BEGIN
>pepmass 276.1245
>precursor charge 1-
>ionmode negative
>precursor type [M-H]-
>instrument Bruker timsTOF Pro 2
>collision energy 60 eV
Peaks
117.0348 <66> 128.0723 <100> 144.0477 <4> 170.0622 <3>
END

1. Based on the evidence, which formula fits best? C15H19NO4
2. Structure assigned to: 1-(2-methoxy-2-phenylacetyl)piperidine-2-carboxylic acid
3. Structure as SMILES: COC(C(=O)N1CCCCC1C(=O)O)c1ccccc1
